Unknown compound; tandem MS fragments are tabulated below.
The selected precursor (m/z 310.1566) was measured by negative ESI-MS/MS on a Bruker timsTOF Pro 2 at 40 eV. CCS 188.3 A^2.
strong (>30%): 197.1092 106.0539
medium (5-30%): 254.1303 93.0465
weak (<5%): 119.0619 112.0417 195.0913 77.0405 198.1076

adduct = [M-H]-
formula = C18H21N3O2
rdbe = 10
smiles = CCC(=O)NCC(=O)Nc1cc(CCc2ccccc2)ccn1
